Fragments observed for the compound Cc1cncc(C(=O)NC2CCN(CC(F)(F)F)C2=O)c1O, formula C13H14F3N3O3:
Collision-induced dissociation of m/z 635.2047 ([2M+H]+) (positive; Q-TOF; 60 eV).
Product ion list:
318.106 24
180.092 7
179.083 5
166.047 4
154.047 7
136.040 100
135.056 5
108.045 7
80.051 8
